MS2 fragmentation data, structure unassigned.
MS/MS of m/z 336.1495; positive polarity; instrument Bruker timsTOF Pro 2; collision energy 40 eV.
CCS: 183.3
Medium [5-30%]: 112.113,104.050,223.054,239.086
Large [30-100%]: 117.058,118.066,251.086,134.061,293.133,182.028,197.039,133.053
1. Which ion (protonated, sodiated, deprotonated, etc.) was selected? [M+H]+
2. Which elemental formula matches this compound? C15H21N5O2S
3. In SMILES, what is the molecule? CC(C)N(C1CCC1)S(=O)(=O)c1cccc(-c2nnnn2C)c1
